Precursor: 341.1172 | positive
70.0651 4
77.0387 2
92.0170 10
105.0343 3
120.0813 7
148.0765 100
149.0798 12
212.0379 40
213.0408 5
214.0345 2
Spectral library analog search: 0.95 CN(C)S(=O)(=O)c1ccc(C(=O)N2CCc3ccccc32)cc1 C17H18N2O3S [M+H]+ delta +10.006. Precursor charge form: [M+H]+. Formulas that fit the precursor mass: C15H20N2O5S (+1.9 ppm), C18H25ClS2 (+3.8 ppm), C11H20N2O10 (-5.5 ppm), C19H12N6O (+7.8 ppm); 83 CHNOPSFCl formulas within 10 ppm. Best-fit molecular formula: C15H20N2O5S. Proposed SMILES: CN(C)S(=O)(=O)c1ccc(C(=O)N(CCC(=O)O)C2CC2)cc1. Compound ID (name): 3-{N-cyclopropyl-1-[4-(dimethylsulfamoyl)phenyl]formamido}propanoic acid. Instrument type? Bruker timsTOF Pro 2. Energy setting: 40 eV. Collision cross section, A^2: 182.0.
